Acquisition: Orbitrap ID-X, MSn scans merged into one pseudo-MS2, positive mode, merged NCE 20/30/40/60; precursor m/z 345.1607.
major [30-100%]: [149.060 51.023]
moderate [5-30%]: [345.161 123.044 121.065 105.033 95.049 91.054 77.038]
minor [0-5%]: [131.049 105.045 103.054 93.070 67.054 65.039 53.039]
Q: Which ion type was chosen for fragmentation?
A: [M+H]+
Q: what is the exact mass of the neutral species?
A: 344.1536
Q: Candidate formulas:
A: C19H21FN2O3 (-0.6 ppm), C20H25O3P (-2.1 ppm), C14H21F5N2O2 (+3.2 ppm), C13H27Cl2FN4O (-3.4 ppm); 31 CHNOPSFCl formulas within 5 ppm
Q: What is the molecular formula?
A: C19H21FN2O3
Q: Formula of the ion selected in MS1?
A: C19H22FN2O3+
Q: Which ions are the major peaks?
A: 149.060 C9H9O2+, 123.044 C7H7O2+, 51.023 C4H3+
Q: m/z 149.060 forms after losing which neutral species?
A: C10H13FN2O
Q: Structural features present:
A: tertiary amine; benzene ring; pyridine; pyrrolidine; aryl fluoride
Q: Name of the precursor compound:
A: 2-({1-[(2,3-dihydro-1,4-benzodioxin-6-yl)methyl]pyrrolidin-3-yl}methoxy)-5-fluoropyridine
Q: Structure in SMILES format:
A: Fc1ccc(OCC2CCN(Cc3ccc4c(c3)OCCO4)C2)nc1
